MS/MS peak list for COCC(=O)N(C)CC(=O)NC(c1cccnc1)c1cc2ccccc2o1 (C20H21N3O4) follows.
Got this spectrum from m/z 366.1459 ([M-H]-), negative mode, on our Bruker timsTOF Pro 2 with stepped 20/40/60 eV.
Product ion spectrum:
366.1457 100 C20H20N3O4-
223.0876 63 C14H11N2O-
294.1255 33 C17H16N3O2-
263.0827 30 C16H11N2O2-
250.0752 24 C15H10N2O2-
102.0567 22 C4H8NO2-
117.0342 19 C8H5O-
119.0497 10 C8H7O-
Collision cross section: 192.3
